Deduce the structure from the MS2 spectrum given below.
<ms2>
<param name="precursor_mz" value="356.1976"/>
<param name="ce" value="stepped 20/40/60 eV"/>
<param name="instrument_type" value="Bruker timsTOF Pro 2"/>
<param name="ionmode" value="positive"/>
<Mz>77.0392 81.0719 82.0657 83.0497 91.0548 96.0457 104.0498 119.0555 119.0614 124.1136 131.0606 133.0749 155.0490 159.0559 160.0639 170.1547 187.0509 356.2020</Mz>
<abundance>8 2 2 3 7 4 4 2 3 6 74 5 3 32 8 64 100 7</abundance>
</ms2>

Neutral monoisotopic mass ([M+H]+): 356.1976 - 1.0073 = 355.1903 Da
Within 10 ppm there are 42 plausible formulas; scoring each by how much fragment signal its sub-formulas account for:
C13H25N9OS +0.1 ppm, 97%
C20H25N3O3 +2.1 ppm, 99%
C15H26ClN7O +4.5 ppm, 87%
C18H24F3N3O +8.9 ppm, 97%
Candidate C20H25N3O3 preferred (+2.1 ppm, RDBE 10); candidates such as C13H25N9OS achieve the same coverage only with more heteroatom kinds.
MS2 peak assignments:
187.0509 C10H7N2O2+, loss of C10H19NO
170.1547 C10H20NO+, loss of C10H6N2O2
160.0639 C9H8N2O+, loss of C11H18NO2
159.0559 C9H7N2O+, loss of C11H19NO2
131.0606 C8H7N2+, loss of C12H19NO3
91.0548 C7H7+, loss of C13H19N3O3
77.0392 C6H5+, loss of C14H21N3O3; phenyl
Everything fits CCOC1CC(N(C)C(=O)Cn2c(=O)cnc3ccccc32)C12CCC2, a C20H25N3O3 molecule.
